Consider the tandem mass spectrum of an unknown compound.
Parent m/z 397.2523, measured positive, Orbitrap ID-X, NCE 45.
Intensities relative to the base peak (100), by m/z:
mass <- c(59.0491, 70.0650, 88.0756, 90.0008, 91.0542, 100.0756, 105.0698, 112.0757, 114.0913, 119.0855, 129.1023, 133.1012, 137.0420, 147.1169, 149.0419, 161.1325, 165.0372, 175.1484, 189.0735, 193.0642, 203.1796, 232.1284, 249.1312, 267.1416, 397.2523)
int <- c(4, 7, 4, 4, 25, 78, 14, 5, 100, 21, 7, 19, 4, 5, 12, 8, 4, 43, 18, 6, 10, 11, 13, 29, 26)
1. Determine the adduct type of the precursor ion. [M+H]+
2. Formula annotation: C21H36N2O3S
3. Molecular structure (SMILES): CC(C)c1cc(C(C)C)c(S(=O)(=O)NCCN2CCOCC2)c(C(C)C)c1
